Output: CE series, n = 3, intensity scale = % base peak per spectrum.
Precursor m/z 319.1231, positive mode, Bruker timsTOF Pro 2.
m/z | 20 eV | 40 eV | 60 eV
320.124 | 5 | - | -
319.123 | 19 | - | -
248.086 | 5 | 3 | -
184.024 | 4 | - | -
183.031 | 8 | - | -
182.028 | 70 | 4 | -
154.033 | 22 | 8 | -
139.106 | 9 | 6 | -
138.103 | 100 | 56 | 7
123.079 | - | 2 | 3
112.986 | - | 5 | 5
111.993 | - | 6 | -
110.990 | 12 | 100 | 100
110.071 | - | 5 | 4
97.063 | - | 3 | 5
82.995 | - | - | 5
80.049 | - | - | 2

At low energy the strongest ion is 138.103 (C7H12N3+), but at high energy 110.990 (C5H3OS+) outgrows it.
Which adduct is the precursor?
[M+H]+
Fragment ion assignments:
182.028 C8H8NO2S+; 154.033 C7H8NOS+; 138.103 C7H12N3+; 110.990 C5H3OS+
Formula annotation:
C15H18N4O2S
Enter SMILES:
CN(CC(=O)Nc1cc(C2CC2)nn1C)C(=O)c1cccs1
